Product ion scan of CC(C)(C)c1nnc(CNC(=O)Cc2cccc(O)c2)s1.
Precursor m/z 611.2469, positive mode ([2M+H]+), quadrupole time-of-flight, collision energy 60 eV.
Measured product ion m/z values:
strong (>30%): 172.0907
medium (5-30%): 107.0497 143.0643
weak (<5%): 127.0582
Ion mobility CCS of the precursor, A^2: 232.7
